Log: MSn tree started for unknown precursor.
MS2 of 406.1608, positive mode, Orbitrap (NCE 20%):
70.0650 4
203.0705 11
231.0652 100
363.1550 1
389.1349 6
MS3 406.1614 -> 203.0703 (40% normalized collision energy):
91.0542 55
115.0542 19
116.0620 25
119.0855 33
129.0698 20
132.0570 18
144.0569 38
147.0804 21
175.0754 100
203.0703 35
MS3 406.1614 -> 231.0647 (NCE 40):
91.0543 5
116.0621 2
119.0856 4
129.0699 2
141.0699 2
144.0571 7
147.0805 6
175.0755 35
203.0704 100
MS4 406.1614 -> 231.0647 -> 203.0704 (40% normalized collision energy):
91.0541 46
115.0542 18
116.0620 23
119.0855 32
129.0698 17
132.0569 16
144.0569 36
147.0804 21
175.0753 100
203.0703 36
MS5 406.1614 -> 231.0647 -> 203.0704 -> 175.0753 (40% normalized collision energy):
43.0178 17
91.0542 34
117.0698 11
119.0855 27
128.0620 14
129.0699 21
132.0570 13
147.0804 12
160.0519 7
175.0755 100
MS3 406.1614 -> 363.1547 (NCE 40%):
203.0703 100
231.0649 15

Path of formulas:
C19H24N3O7+ -(C7H13N3O4)-> C12H11O3+
C19H24N3O7+ -(C6H13N3O3)-> C13H11O4+ -(CO)-> C12H11O3+ -(CO)-> C11H11O2+
C19H24N3O7+ -(CHNO)-> C18H23N2O6+
1. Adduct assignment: [M+H]+
2. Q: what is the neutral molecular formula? C19H23N3O7
3. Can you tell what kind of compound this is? Carboxylic acids and derivatives / Amino acids, peptides, and analogues
4. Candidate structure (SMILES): Cc1cc(O)c2c(C)c(CC(=O)NC(CCCNC(N)=O)C(=O)O)c(=O)oc2c1
5. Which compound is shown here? EiM07-28518
